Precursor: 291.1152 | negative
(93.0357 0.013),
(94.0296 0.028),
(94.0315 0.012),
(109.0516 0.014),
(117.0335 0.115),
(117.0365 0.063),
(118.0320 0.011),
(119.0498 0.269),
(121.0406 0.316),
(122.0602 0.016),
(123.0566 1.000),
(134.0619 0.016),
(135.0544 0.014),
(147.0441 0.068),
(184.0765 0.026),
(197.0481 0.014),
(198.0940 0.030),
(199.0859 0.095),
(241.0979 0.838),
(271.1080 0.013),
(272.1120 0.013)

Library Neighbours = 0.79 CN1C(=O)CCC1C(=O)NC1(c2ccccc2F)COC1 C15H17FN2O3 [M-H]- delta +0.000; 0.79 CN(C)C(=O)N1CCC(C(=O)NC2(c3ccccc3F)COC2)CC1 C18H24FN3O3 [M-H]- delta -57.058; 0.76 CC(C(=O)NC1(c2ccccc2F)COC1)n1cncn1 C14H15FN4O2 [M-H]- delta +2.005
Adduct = [M-H]-
Formula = C15H17FN2O3
Fragments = 241.0979 C14H13N2O2-; 199.0859 C12H11N2O-; 123.0566 C6H7N2O-; 121.0406 C6H5N2O-; 119.0498 C8H7O-; 117.0335 C8H5O-
Smiles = O=C1CC(C(=O)NC2(c3ccccc3F)COC2)CCN1
Instrument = Bruker timsTOF Pro 2
Collision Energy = 20/40/60 eV combined
Ccs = 166.6
